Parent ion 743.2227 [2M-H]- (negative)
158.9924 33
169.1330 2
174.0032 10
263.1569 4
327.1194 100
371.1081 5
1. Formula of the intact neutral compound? C16H21FN2O5S
2. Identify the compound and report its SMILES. c1(F)cc(C(=O)O)cc(S(=O)(=O)N2CCCC(NC(=O)C(C)C)C2)c1
3. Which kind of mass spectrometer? Bruker timsTOF Pro 2
4. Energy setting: 60 eV
5. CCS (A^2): 265.1
